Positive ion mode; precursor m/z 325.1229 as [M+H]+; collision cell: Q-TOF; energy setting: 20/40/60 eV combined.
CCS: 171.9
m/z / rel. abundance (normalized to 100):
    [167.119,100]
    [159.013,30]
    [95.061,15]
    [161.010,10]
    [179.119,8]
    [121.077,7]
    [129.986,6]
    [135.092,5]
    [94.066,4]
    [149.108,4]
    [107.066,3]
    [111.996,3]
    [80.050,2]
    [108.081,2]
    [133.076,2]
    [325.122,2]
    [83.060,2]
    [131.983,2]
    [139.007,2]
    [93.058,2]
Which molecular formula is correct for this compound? C15H18ClFN4O. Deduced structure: Fc1cc(Cl)cnc1NCC1CCCOC1c1cnn(C)c1.
